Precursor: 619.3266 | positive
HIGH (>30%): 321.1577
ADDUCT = [2M+Na]+
NEUTRAL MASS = 298.1681
FORMULA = C18H22N2O2
RDBE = 9
INSTRUMENT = Bruker timsTOF Pro 2
COLLISION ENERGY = 20/40/60 eV combined
CCS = 244.1
